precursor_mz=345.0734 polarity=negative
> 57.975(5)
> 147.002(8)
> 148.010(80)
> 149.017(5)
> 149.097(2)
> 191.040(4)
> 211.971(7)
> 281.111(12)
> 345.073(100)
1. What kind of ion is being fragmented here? [M-H]-
2. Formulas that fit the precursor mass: C17H18N2O2S2 (-0.8 ppm), C15H12F2N6S (-1.6 ppm), C12H18F3O6P (+3.9 ppm), C7H11ClF4N10 (+4.0 ppm), C12H13F3N6OS (-4.9 ppm); 55 CHNOPSFCl formulas within 5 ppm
3. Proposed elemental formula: C17H18N2O2S2
4. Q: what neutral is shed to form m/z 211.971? C10H13
5. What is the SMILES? N(c1ccc2ncsc2c1)S(=O)(=O)c1c(C)c(C)cc(C)c1C
6. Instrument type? Orbitrap ID-X
7. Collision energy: NCE 20/45/60 merged
